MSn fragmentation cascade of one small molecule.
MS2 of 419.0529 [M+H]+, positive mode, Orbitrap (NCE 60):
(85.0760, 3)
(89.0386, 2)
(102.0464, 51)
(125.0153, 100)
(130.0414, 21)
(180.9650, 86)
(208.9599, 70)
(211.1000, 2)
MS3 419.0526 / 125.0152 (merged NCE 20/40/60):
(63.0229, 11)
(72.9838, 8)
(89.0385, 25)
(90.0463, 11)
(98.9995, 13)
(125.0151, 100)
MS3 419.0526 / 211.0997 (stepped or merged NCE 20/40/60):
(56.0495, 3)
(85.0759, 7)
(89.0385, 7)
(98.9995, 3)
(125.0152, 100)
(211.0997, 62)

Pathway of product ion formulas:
C20H21BrClN2O+, minus C13H15BrN2O gives C7H6Cl+
C20H21BrClN2O+, minus C9H5BrO gives C11H16ClN2+
FORMULA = C20H20BrClN2O
SMILES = C(=CC(=O)N1CCN(Cc2ccc(Cl)cc2)CC1)c1ccc(Br)cc1
